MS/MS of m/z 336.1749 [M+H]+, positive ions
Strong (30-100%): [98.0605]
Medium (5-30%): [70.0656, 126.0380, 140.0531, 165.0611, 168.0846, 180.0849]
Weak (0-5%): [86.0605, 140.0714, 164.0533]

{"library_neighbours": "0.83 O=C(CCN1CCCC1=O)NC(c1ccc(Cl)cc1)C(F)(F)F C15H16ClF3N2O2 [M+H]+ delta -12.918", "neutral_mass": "335.1667", "formula": "C17H25N3O2S", "fragments": "180.0849 C10H14NS+; 168.0846 C9H14NS+; 165.0611 C9H11NS+; 98.0605 C5H8NO+; 70.0656 C4H8N+", "diagnostic_ions": "70.0656 = pyrrolinium (proline/pyrrolidine immonium)", "name": "1-{3-[3-(4,5-dimethyl-1,3-thiazol-2-yl)piperidin-1-yl]-3-oxopropyl}pyrrolidin-2-one", "smiles": "Cc1nc(C2CCCN(C(=O)CCN3CCCC3=O)C2)sc1C", "instrument": "Bruker timsTOF Pro 2", "collision_energy": "60 eV", "ccs": "169.1"}
